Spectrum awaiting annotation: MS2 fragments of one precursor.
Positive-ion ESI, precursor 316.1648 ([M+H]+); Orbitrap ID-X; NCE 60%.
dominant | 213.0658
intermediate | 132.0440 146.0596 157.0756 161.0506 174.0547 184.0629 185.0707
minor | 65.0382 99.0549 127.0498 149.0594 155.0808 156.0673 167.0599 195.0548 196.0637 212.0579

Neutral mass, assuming [M+H]+: 316.1648 - 1.0073 = 315.1575 Da.
At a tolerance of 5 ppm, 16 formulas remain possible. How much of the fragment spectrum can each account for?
C17H21N3O3 -2.4 ppm, 96%
C10H18FN9O2 +2.5 ppm, 87%
C8H23FN7O3P -2.8 ppm, 78%
In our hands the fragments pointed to C17H21N3O3: -2.4 ppm, RDBE 9.
Interpretation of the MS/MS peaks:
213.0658 C12H9N2O2+, loss of C5H13NO
212.0579 C12H8N2O2+, loss of C5H14NO
185.0707 C11H9N2O+, loss of C6H13NO2
184.0629 C11H8N2O+, loss of C6H14NO2
157.0756 C10H9N2+, loss of C7H13NO3
146.0596 C9H8NO+, loss of C8H14N2O2
Note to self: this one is CCOc1ccc(Nc2ncccc2C(=O)NCC(C)O)cc1, C17H21N3O3.
